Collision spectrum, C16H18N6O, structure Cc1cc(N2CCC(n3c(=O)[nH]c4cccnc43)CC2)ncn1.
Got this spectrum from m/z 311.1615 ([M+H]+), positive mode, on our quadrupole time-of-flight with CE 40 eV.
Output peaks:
110.0717 5
122.0716 100
136.0507 16
148.0873 13
174.0665 15
176.1187 56
202.0975 11
311.1611 17
